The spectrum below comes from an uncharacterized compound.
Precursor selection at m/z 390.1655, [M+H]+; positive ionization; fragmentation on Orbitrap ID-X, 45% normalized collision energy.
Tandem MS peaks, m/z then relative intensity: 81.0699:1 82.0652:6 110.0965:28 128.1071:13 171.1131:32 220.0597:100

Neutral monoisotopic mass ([M+H]+): 390.1655 - 1.0073 = 389.1582 Da
Mass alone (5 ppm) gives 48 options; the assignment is C20H24FN3O2S, error +2.3 ppm, RDBE 10.
Explaining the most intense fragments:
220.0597 C12H11FNS+, loss of C8H14N2O2
171.1131 C8H15N2O2+, loss of C12H10FNS
128.1071 C7H14NO+, loss of C13H11FN2OS
110.0965 C7H12N+, loss of C13H13FN2O2S
82.0652 C5H8N+, loss of C15H17FN2O2S
Result: Ibiglustat | C20H24FN3O2S | CC(C)(NC(=O)OC1CN2CCC1CC2)c1csc(-c2ccc(F)cc2)n1
